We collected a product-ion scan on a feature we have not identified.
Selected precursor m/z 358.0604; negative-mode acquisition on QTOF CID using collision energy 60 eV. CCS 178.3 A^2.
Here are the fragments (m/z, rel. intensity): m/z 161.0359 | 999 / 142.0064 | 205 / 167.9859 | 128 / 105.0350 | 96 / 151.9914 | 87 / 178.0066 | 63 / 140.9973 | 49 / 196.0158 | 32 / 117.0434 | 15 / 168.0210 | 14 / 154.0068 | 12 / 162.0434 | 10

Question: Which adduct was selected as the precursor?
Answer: [M-H]-
Question: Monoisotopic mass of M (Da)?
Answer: 359.0673
Question: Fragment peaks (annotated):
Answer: 178.0066 C9H5ClNO-, 167.9859 C7H3ClNO2-, 161.0359 C8H5N2O2-, 151.9914 C7H3ClNO-, 142.0064 C6H5ClNO-
Question: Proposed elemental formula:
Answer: C17H14ClN3O4
Question: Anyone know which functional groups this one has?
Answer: amide, phenol, benzene ring, aryl chloride
Question: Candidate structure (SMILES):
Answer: O=C(CCn1[nH]c(=O)c2ccccc2c1=O)Nc1cccc(Cl)c1O
